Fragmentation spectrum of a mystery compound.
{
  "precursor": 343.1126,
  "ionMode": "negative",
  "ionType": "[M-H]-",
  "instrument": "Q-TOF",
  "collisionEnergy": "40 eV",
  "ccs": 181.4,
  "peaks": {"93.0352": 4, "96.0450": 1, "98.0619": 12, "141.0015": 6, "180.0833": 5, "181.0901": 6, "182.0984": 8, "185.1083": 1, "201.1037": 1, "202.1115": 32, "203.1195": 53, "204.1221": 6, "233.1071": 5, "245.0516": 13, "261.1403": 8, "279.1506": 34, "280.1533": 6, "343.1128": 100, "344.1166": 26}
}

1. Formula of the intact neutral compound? C18H20N2O3S
2. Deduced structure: O=C1CCCCN1Cc1cccc(NS(=O)(=O)c2ccccc2)c1
